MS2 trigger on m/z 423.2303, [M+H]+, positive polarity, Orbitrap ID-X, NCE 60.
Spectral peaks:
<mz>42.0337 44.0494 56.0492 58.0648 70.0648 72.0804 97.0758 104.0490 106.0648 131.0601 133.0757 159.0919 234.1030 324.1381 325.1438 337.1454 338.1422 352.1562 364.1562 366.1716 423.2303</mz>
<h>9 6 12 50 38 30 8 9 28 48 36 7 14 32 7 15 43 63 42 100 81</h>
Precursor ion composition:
C26H27N6+
Dominant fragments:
366.1716 C23H20N5+, 352.1562 C22H18N5+, 58.0648 C3H8N+
Composition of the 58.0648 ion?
C3H8N+
Loss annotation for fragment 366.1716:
C3H7N
Formula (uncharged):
C26H26N6
Unsaturation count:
17
In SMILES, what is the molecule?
Cc1ccc(-c2nc3ccc(-c4nc5ccc(N6CCN(C)CC6)cc5[nH]4)cc3[nH]2)cc1
